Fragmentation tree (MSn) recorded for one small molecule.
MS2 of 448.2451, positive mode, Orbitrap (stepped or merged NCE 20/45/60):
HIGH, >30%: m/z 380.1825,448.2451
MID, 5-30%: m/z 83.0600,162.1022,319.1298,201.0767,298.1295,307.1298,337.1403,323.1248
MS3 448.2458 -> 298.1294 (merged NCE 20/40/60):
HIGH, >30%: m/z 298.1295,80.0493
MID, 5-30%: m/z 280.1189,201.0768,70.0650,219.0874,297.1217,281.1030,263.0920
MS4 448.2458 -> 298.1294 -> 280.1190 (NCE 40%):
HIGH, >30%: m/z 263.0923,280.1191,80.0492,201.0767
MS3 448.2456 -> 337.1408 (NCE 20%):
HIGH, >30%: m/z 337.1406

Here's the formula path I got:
C24H30N7O2+ -(C7H13N)-> C17H17N6O2+
{"adduct": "[M+H]+", "formula": "C24H29N7O2", "class": "Diazinanes / Piperazines", "smiles": "CC(=O)c1c(C)c2cnc(Nc3ccc(N4CCNCC4)cn3)nc2n(C2CCCC2)c1=O", "name": "Palbociclib"}
